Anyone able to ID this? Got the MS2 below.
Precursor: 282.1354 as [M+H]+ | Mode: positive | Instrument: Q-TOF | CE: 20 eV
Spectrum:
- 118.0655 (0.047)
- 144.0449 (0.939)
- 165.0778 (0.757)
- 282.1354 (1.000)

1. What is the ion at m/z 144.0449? C9H6NO+
2. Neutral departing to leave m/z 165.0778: C8H7N
3. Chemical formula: C15H15N5O
4. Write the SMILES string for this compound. O=C(Nc1nnc2n1CCCC2)c1cc2ccccn2c1
